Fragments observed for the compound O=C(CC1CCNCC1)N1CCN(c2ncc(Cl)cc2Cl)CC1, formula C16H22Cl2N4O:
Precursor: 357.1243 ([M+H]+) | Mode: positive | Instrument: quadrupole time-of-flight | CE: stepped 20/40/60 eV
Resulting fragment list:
         M/Z          int
     357.124          100
     340.099            7
     232.041           49
     188.999           45
     126.092           95
      83.050            7
      82.066           53
CCS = 190.0
